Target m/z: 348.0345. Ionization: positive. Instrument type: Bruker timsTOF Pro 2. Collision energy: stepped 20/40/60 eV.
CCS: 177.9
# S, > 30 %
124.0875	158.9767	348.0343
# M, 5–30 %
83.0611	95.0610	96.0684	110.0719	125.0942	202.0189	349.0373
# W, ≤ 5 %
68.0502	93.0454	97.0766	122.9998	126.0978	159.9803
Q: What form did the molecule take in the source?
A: [M+H]+
Q: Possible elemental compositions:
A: C13H15Cl2N3O2S (+2.9 ppm), C10H13Cl2F2N3O4 (+6.1 ppm), C14H16Cl2NO3P (+7.9 ppm); 115 CHNOPSFCl formulas within 10 ppm
Q: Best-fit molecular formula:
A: C13H15Cl2N3O2S
Q: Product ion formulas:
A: 158.9767 C7H5Cl2+, 124.0875 C6H10N3+, 110.0719 C5H8N3+, 96.0684 C5H8N2+, 95.0610 C5H7N2+
Q: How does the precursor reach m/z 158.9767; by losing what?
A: C6H11N3O2S
Q: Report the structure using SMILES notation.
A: CN(Cc1cnn(C)c1)S(=O)(=O)Cc1c(Cl)cccc1Cl
Q: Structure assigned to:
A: 1-(2,6-dichlorophenyl)-N-methyl-N-[(1-methyl-1H-pyrazol-4-yl)methyl]methanesulfonamide
